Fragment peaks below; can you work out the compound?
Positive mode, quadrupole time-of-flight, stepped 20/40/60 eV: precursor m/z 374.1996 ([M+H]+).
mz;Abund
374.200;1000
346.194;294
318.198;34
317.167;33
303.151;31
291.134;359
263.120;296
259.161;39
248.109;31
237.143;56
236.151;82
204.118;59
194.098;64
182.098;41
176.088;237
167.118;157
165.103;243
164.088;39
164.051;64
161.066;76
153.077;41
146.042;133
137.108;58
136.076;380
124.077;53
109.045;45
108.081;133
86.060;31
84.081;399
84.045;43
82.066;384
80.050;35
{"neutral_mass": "373.1914", "precursor_ion": "C19H25FN5O2+", "fragments": "236.151 C11H18N5O+; 176.088 C11H11FN+; 146.042 C9H5FN+; 84.081 C5H10N+; 82.066 C5H8N+", "diagnostic_ions": "109.045 = fluorobenzyl, 84.081 = tetrahydropyridinium (piperidine type)", "formula": "C19H24FN5O2", "rdbe": "10", "groups": "amide; secondary amine; benzene ring; piperidine; morpholine; aryl fluoride", "smiles": "Cc1c(C(=O)N2CCOC(c3ccccc3F)C2)nnn1C1CCNCC1"}
